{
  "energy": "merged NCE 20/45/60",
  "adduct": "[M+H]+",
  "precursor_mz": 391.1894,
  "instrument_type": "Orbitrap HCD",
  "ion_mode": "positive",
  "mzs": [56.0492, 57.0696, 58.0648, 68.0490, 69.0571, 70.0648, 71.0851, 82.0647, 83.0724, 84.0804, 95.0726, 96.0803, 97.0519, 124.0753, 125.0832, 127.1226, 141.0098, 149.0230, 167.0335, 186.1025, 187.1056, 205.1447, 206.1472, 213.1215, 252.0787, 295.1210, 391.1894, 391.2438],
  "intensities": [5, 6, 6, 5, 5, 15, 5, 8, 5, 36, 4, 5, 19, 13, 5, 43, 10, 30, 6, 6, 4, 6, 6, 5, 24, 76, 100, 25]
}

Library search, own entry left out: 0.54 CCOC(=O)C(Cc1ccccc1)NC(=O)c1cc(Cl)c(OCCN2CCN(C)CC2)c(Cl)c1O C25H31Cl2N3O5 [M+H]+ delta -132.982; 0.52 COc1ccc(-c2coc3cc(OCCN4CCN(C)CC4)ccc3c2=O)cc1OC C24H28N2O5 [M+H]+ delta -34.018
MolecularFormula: C20H27ClN4O2
Note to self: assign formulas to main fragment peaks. 295.1210 C15H20ClN2O2+, 127.1226 C7H15N2+, 84.0804 C5H10N+
What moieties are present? amide, tertiary amine, benzene ring, pyrazole, aryl chloride
Which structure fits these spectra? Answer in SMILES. C(CN1CCCN(C(=O)COc2ccc(Cl)cc2)CC1)n1nc(C)cc1C
